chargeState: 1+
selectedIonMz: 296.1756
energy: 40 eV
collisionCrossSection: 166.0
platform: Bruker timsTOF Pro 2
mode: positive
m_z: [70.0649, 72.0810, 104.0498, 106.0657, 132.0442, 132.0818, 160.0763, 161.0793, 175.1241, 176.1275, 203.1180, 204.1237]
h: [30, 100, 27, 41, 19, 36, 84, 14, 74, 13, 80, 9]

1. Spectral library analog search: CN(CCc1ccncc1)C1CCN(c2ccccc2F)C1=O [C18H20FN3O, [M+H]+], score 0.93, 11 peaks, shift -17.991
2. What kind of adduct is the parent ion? [M+H]+
3. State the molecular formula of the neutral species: C18H21N3O
4. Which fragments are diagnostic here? 70.0649 = pyrrolinium (proline/pyrrolidine immonium)
5. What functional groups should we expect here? lactam; tertiary amine; benzene ring; pyridine
6. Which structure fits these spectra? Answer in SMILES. CN(CCc1ccncc1)C1CCN(c2ccccc2)C1=O
